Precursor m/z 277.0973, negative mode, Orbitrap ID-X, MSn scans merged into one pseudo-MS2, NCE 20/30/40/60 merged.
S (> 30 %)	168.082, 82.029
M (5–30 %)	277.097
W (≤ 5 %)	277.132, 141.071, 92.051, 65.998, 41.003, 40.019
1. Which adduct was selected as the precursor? [M-H]-
2. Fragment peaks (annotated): 168.082 C12H10N-; 92.051 C6H6N-; 82.029 C4H4NO-; 65.998 C3NO-; 40.019 C2H2N-
3. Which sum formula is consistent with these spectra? C17H14N2O2
4. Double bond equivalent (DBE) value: 12
5. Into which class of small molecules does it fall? Benzenoids > Benzene and substituted derivatives > Biphenyls and derivatives
6. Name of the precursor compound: hDHODH-IN-1
7. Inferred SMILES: CC(O)=C(C#N)C(=O)Nc1ccc(-c2ccccc2)cc1
